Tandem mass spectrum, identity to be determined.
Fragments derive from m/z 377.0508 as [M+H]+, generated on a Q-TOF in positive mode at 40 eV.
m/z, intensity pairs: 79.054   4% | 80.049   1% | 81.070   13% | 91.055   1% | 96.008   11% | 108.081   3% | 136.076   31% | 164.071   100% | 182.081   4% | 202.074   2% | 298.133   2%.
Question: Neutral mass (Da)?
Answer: 376.0423
Question: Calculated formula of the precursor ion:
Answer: C17H18BrN2O3+
Question: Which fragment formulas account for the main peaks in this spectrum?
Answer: 164.071 C9H10NO2+, 136.076 C8H10NO+, 96.008 C4H2NO2+
Question: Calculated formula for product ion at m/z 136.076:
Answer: C8H10NO+
Question: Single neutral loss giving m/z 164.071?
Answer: C8H8BrNO
Question: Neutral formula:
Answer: C17H17BrN2O3
Question: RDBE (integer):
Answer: 10
Question: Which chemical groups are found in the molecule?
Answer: amide, benzene ring, aryl bromide
Question: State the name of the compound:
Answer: 6-bromo-4-(2-cyclopentyl-1,3-oxazole-4-carbonyl)-3,4-dihydro-2H-1,4-benzoxazine
Question: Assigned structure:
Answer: O=C(c1coc(C2CCCC2)n1)N1CCOc2ccc(Br)cc21
